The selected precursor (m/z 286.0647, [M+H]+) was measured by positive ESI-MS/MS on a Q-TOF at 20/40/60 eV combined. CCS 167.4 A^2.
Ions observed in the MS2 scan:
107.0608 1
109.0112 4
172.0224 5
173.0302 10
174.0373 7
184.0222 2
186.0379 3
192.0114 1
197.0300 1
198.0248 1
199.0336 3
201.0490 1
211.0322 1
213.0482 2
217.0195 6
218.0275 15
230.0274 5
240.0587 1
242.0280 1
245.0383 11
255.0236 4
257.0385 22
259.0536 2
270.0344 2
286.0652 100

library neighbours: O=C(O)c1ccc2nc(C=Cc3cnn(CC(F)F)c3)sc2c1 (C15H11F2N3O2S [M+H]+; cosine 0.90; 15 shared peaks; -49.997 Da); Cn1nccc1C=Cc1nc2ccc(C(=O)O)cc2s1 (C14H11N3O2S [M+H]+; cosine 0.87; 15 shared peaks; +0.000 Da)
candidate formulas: C14H11N3O2S (+0.8 ppm), C10H14ClF2NO4 (-1.8 ppm), C7H14ClFN5O2P (+5.8 ppm), C9H17FNO4PS (-9.0 ppm); 42 CHNOPSFCl formulas within 10 ppm
formula: C14H11N3O2S
fragments: 255.0236 C13H7N2O2S+, 172.0224 C10H6NS+
smiles: c12cc(C(=O)O)ccc1nc(C=Cc1cnn(C)c1)s2
name: 2-[2-(1-methyl-1H-pyrazol-4-yl)ethenyl]-1,3-benzothiazole-6-carboxylic acid
